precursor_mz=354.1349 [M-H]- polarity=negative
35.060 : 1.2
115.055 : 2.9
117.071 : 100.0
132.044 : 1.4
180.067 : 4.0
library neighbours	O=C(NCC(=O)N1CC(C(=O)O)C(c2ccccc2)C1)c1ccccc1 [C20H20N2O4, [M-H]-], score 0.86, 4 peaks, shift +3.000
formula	C20H21NO5
precursor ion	C20H20NO5-
groups	carboxylic acid; amide; methoxy; benzene ring; pyrrolidine
smiles	COc1cc(OC)cc(C(=O)N2CC(C(=O)O)C(c3ccccc3)C2)c1
instrument	Bruker timsTOF Pro 2
collision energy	40 eV
ccs	201.8
